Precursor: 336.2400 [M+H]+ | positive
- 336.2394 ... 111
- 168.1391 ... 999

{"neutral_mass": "335.2321", "formula": "C17H29N5O2", "fragments": "168.1391 C10H18NO+", "groups": "tertiary amine, piperidine", "smiles": "C1CCC2(CCCN(Cc3nnnn3CC3CCOCC3)C2)OC1", "instrument": "Bruker timsTOF Pro 2", "collision_energy": "20 eV", "ccs": "187.0"}
